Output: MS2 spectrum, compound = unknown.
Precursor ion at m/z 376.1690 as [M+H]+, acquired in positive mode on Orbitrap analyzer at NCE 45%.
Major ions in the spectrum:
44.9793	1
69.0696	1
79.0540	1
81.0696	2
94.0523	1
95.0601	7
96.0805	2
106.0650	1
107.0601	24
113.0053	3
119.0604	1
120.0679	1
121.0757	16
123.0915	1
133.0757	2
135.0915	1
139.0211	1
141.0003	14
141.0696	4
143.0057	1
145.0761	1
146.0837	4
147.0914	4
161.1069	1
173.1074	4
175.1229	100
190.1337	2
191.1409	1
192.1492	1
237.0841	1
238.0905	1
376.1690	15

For [M+H]+ the neutral molecule weighs 376.1690 - 1.0073 = 375.1617.
44 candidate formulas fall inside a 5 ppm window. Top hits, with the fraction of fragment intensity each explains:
C19H25N3O3S +0.2 ppm, 99%
C14H26ClN7OS +2.4 ppm, 97%
C16H26FN3O4S -2.9 ppm, 97%
C13H26N7O2PS +2.9 ppm, 99%
C12H22FN9O2S +4.3 ppm, 99%
Rather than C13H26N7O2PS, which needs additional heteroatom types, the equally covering C19H25N3O3S is selected (+0.2 ppm, RDBE 9).
My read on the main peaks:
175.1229 C11H15N2+, loss of C8H11NO3S
173.1074 C11H13N2+, loss of C8H13NO3S
147.0914 C9H11N2+, loss of C10H15NO3S
146.0837 C9H10N2+, loss of C10H16NO3S
141.0003 C6H5O2S+, loss of C13H21N3O
121.0757 C7H9N2+, loss of C12H17NO3S
107.0601 C6H7N2+, loss of C13H19NO3S
95.0601 C5H7N2+, loss of C14H19NO3S
Fragment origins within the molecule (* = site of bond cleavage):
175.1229 *CC1CCN(c2ccccn2)CC1
173.1074 *CC1CCN(c2ccccn2)CC1
147.0914 *CCN(CC*)c1ccccn1
146.0837 *CCN(CC*)c1ccccn1
Spectrum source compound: CCOc1ccccc1S(=O)(=O)NCC1CCN(c2ccccn2)CC1, C19H25N3O3S.
